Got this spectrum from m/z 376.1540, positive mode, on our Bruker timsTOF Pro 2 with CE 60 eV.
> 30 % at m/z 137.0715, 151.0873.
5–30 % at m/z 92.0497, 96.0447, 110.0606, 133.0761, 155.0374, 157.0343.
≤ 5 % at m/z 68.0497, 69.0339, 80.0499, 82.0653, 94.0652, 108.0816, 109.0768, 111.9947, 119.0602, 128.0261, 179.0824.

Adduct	[M+H]+
Formula	C18H22ClN5O2
Smiles	Cc1nc(C)c(CCC(=O)N2CCN(c3ncccc3Cl)CC2)c(=O)[nH]1
